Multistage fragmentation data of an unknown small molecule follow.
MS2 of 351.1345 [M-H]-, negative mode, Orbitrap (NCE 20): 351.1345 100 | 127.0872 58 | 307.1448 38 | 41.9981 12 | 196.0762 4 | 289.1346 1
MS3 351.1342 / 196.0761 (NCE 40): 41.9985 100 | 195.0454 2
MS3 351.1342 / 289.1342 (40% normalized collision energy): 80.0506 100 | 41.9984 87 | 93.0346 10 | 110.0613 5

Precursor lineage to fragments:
C20H19N2O4-, minus C7H9NO3 gives C13H10NO-
C20H19N2O4-, minus CH2O3 gives C19H17N2O-
State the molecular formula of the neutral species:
C20H20N2O4
Elucidated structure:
NC(=O)C1CCN(C(=O)c2ccccc2-c2ccccc2C(=O)O)CC1
